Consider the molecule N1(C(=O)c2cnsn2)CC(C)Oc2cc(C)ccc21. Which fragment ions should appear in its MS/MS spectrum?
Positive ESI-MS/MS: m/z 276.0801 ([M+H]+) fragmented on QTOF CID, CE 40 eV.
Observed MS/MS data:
over 30%: 134.060 [C8H8NO+], 163.099 [C10H13NO+], 112.981 [C3HN2OS+]
5 to 30%: 148.077 [C9H10NO+], 85.970, 122.060 [C7H8NO+]
up to 5%: 162.091 [C10H12NO+], 107.049 [C7H7O+], 190.086 [C11H12NO2+], 199.087, 120.081 [C8H10N+], 121.065 [C8H9O+]
